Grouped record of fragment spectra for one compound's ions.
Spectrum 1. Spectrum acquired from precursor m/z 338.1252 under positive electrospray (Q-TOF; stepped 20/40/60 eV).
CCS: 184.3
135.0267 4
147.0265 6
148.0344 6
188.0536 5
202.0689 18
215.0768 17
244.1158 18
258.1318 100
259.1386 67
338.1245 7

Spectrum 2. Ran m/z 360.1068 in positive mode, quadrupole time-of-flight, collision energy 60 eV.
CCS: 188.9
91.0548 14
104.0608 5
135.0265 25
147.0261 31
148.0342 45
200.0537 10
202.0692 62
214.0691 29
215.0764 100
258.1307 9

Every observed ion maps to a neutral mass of 337.1179 from 338.1252 as [M+H]+; 337.1176 from 360.1068 as [M+Na]+.
Formula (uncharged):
C17H23NO2S2
What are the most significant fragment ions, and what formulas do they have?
from the [M+Na]+ precursor, 258.1307 C16H20NS+; 215.0764 C13H13NS+; 91.0548 C7H7+
Elucidated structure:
CC(C)Cc1ccc(-c2csc(C(C)(C)S(C)(=O)=O)n2)cc1
